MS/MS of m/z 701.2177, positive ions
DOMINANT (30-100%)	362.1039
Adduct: [2M+Na]+
Neutral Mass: 339.1140
Formula: C16H21NO5S
Instrument: Bruker timsTOF Pro 2
Collision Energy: 20 eV
Ccs: 263.6
